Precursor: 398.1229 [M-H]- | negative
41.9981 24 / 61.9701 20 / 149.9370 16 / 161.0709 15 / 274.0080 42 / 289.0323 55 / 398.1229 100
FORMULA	C17H25N3O4S2
PRECURSOR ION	C17H24N3O4S2-
FRAGMENTS	289.0323 C10H13N2O4S2-; 61.9701 NOS-; 41.9981 CNO-
DIAGNOSTIC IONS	41.9981 = cyanate
RDBE	7
SMILES	CCNS(=O)(=O)c1ccc(C(=O)N=S2(=O)CCCC3(CCCN3)C2)cc1
INSTRUMENT	Orbitrap ID-X
COLLISION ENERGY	stepped or merged NCE 20/30/60
